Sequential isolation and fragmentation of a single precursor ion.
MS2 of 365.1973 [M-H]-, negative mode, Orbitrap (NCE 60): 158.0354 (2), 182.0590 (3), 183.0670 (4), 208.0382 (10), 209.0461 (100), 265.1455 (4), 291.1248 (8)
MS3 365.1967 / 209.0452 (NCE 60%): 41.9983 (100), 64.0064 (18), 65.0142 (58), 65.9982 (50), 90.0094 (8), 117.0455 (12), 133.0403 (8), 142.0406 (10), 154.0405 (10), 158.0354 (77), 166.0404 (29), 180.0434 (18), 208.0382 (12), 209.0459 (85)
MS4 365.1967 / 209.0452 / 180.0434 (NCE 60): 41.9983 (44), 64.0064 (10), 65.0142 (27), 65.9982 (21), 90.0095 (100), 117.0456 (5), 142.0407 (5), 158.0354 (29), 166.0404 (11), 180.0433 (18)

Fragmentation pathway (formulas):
C21H25N4O2-, minus C10H20O gives C11H5N4O-, minus CHO gives C10H4N4-
Elemental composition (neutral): C21H26N4O2
Molecular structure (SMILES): CCC(C)OC(=O)c1c(N)n(C2CCCCC2)c2nc3ccccc3nc12
